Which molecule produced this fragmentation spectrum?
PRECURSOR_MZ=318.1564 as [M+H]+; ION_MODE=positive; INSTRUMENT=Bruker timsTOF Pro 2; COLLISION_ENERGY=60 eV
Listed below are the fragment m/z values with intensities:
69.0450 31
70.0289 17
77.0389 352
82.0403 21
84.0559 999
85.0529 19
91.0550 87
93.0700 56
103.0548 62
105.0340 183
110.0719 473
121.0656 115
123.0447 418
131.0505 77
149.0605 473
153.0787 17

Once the [M+H]+ adduct is accounted for, M = 318.1564 - 1.0073 = 317.1491 Da.
Within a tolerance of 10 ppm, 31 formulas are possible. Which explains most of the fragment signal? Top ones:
C15H19N5O3 +1.1 ppm, 100%
C12H20FN5O4 -2.6 ppm, 100%
C9H20N9O2P +4.3 ppm, 100%
C15H24FNO3S +9.6 ppm, 99%
Coverage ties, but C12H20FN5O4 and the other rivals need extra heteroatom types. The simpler C15H19N5O3 is right (+1.1 ppm; RDBE 9).
Proposed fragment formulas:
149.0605 C9H9O2+, loss of C6H11N5O
123.0447 C7H7O2+, loss of C8H13N5O
121.0656 C8H9O+, loss of C7H11N5O2
110.0719 C5H8N3+, loss of C10H12N2O3
105.0340 C7H5O+, loss of C8H15N5O2
84.0559 C3H6N3+, loss of C12H14N2O3
77.0389 C6H5+, loss of C9H15N5O3; phenyl
Candidate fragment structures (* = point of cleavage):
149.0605 *Cc1ccc2c(c1)OCCO2
110.0719 *C(C)c1nncn1C
84.0559 *c1nncn1C
Taken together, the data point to O1CCOc2cc(CNC(=O)NC(C)c3nncn3C)ccc21 (C15H19N5O3).
